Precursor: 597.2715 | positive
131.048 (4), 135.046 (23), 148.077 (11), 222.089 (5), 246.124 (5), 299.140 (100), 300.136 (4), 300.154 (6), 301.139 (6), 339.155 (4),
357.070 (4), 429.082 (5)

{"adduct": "[2M+H]+", "formula": "C17H18N2O3", "fragments": "299.140 C17H19N2O3+, 148.077 C9H10NO+, 135.046 C8H7O2+, 131.048 C9H7O+", "smiles": "COc1ccccc1C(=O)NC1CCOC1c1cccnc1", "instrument": "Bruker timsTOF Pro 2", "collision_energy": "stepped 20/40/60 eV", "ccs": "236.3"}
